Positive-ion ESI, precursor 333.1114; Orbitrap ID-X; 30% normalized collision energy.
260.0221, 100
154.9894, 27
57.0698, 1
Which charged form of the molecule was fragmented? [M+H]+
Molecular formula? C16H17ClN4O2
MS2 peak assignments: 260.0221 C12H7ClN3O2+
What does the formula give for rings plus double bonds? 10
Enter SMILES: CC(C)CNC(=O)c1ccc(NC(=O)c2ccnnc2)cc1Cl
